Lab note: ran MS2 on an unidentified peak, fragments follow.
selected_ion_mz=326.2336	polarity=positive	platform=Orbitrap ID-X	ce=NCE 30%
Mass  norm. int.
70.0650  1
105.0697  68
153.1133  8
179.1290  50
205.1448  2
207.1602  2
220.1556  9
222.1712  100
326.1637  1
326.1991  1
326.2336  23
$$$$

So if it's [M+H]+, the molecule itself is 326.2336 - 1.0073 = 325.2263 Da.
The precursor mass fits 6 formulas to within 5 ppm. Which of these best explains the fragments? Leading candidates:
C19H27N5 -1.0 ppm, 100%
C18H31NO4 +3.1 ppm, 29%
C16H28FN5O -4.5 ppm, 100%
Rather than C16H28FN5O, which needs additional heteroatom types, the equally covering C19H27N5 is selected (-1.0 ppm, RDBE 9).
Product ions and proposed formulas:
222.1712 C11H20N5+, loss of C8H8
220.1556 C11H18N5+, loss of C8H10
179.1290 C9H15N4+, loss of C10H13N
153.1133 C7H13N4+, loss of C12H15N
105.0697 C8H9+, loss of C11H19N5
We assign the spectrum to N,N,6-trimethyl-2-[4-(1-phenylethyl)piperazin-1-yl]pyrimidin-4-amine, formula C19H27N5, SMILES Cc1cc(N(C)C)nc(N2CCN(C(C)c3ccccc3)CC2)n1.
Caveat: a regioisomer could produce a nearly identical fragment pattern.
